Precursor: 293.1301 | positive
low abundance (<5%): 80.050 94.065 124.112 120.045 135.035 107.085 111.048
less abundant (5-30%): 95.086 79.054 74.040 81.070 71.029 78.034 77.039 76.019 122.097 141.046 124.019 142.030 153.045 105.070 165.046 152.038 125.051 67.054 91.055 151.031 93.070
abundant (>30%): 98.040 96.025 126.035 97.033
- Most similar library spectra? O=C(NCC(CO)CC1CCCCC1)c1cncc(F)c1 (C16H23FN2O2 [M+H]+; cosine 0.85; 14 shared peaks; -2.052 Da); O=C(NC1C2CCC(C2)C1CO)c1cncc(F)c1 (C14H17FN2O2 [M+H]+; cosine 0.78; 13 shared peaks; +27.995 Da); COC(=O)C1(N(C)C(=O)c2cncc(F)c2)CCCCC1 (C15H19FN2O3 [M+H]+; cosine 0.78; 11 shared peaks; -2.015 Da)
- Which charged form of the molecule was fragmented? [M+H]+
- Possible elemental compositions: C7H19ClF2N6O2 (+0.7 ppm), C15H17FN2O3 (+1.7 ppm), C13H14F2N6 (-6.8 ppm); 30 CHNOPSFCl formulas within 10 ppm
- Formula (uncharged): C15H17FN2O3
- Unsaturation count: 8
- Structure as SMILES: O=C(O)C1CC2CCCCC2N1C(=O)c1cncc(F)c1
- MS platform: Bruker timsTOF Pro 2
- Collision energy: 60 eV
- Collision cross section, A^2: 169.3
